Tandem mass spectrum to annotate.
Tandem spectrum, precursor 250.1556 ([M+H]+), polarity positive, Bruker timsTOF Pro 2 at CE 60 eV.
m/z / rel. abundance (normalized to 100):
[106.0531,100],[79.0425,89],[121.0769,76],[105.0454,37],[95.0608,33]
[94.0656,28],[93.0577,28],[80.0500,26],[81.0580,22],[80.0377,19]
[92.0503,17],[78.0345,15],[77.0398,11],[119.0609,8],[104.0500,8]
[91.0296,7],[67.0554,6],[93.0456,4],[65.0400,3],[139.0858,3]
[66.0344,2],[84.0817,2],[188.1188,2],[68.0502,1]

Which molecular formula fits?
C13H19N3O2
Please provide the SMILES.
CN(C)c1ccnc(C(=O)N2CCCC(O)C2)c1
